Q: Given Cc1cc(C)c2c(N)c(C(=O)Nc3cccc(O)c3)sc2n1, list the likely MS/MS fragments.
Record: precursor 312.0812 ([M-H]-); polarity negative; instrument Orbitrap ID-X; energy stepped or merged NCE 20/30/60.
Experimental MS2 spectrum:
134.0242 (100, C7H4NO2-), 312.0804 (77, C16H14N3O2S-), 177.0486 (43, C9H9N2S-), 269.0744 (9, C15H13N2OS-), 41.9981 (8, CNO-), 91.0188 (3, C6H3O-), 108.0452 (3, C6H6NO-)
